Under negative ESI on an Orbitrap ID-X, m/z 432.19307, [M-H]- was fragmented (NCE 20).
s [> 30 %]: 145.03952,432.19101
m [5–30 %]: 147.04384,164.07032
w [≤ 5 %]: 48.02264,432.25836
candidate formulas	C25H27N3O4 (+0.4 ppm), C14H32FN5O7S (-0.7 ppm), C18H37Cl2NO6 (+1.3 ppm), C20H28ClN7O2 (+2.4 ppm), C19H28N7O3P (+2.8 ppm); 66 CHNOPSFCl formulas within 5 ppm
formula	C25H27N3O4
smiles	c12ccccc1c(=O)n(CC1CCC(C(=O)NC(Cc3ccccc3)C(=O)O)CC1)cn2
